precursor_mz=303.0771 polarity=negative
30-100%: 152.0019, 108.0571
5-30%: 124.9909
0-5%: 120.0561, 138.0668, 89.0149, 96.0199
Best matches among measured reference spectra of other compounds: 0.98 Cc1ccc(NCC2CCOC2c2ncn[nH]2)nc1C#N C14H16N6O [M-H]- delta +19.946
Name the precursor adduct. [M-H]-
Molecular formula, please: C13H13ClN6O
Give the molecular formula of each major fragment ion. 152.0019 C6H3ClN3-, 124.9909 C5H2ClN2-, 120.0561 C6H6N3-, 108.0571 C5H6N3-
Functional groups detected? nitrile, pyridine, aryl chloride
Known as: 3-chloro-6-({[(2S,3S)-2-(1H-1,2,4-triazol-5-yl)oxolan-3-yl]methyl}amino)pyridine-2-carbonitrile
SMILES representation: N#Cc1nc(NCC2CCOC2c2ncn[nH]2)ccc1Cl
Instrument: Bruker timsTOF Pro 2
Which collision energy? 40 eV
Collision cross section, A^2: 169.9
